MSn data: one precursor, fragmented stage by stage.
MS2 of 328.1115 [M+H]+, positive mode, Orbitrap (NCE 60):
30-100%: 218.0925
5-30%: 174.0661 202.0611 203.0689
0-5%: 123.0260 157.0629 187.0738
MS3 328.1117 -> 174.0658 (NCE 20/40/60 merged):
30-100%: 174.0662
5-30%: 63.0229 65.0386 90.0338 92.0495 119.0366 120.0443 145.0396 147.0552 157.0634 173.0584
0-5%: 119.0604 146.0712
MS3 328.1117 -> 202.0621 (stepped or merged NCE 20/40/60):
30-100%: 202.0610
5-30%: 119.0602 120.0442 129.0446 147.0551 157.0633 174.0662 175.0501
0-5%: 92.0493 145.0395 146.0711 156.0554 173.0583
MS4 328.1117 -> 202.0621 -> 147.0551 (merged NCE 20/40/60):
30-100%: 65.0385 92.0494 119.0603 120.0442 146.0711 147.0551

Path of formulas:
C17H18N3O2S+ -(C8H10OS)-> C9H8N3O+
C17H18N3O2S+ -(C7H10S)-> C10H8N3O2+ -(C2HNO)-> C8H7N2O+
Q: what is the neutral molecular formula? C17H17N3O2S
Please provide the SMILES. COc1cc2ncnc(N3CCc4sccc4C3)c2cc1OC
